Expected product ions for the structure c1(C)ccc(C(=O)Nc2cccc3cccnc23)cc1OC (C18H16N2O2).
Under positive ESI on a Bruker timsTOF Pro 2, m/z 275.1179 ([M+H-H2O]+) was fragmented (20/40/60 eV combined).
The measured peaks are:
77.037	4
101.039	14
128.050	21
129.058	18
231.092	36
232.099	43
260.093	22
275.118	100
